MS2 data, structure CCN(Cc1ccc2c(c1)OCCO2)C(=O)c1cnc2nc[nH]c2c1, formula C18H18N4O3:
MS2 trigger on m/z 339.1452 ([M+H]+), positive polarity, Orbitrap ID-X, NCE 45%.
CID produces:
**abundant, over 30%** 148.0513 [C7H6N3O+] / 149.0604 [C9H9O2+] / 189.0781 [C9H9N4O+] / 192.1030 [C11H14NO2+]
**less abundant, 5 to 30%** 120.0562 [C6H6N3+] / 146.0356 [C7H4N3O+] / 174.0546
**low abundance, up to 5%** 56.0497 [C3H6N+] / 119.0484 / 121.0653 [C8H9O+] / 162.0673 / 175.0626 [C8H7N4O+]
